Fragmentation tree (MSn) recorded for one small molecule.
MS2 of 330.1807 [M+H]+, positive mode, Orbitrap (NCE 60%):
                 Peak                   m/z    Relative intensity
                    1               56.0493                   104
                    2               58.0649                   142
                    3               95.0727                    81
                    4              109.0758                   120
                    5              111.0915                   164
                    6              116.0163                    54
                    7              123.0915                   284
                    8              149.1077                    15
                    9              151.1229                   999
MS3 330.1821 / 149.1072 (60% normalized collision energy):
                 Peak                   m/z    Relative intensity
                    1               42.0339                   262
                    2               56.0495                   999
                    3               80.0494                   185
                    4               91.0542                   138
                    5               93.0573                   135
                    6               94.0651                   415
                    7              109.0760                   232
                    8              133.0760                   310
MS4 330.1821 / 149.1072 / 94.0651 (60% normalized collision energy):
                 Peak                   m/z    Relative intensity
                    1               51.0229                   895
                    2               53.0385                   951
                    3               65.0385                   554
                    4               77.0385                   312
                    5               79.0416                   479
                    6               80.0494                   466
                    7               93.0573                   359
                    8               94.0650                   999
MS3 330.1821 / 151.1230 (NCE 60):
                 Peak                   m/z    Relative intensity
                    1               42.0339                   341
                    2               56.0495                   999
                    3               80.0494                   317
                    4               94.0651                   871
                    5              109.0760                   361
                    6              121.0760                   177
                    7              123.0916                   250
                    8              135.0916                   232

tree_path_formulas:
C18H24N3O3+, minus C9H11NO3 gives C9H13N2+, minus C3H5N gives C6H8N+
C18H24N3O3+, minus C9H9NO3 gives C9H15N2+
formula	C18H23N3O3
smiles	CCC(NC(=O)Cc1cccc(C(=O)O)c1)c1c(C)nn(C)c1C
